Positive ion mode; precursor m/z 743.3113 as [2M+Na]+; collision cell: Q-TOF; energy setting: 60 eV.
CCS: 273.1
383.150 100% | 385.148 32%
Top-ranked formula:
C20H25ClN2O2
